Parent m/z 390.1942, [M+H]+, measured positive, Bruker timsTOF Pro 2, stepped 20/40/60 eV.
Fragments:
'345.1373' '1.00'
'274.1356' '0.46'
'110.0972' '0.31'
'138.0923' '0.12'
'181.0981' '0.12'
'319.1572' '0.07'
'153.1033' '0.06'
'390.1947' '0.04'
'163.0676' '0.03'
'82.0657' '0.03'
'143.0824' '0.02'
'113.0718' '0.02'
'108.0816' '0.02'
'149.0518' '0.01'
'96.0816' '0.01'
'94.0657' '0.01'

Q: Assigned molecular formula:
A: C19H24FN5O3
Q: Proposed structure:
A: CCNC(=O)NC(=O)C(C)N1CCCC(c2nc(-c3ccc(F)cc3)no2)C1
